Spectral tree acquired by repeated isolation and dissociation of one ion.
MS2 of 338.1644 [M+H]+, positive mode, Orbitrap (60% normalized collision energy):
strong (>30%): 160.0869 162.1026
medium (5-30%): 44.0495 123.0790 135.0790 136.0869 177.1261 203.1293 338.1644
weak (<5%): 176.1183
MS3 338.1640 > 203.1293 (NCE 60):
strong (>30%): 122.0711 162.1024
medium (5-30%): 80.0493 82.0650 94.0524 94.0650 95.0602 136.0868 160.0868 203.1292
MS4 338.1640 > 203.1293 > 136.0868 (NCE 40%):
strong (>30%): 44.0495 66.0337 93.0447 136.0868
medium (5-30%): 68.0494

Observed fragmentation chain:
C15H24N5O2S+ -(C4H9NO2S)-> C11H15N4+ -(C4H5N)-> C7H10N3+
FORMULA: C15H23N5O2S
SMILES: Cc1cc(N2CC3CN(S(=O)(=O)N4CCCC4)CC3C2)ncn1
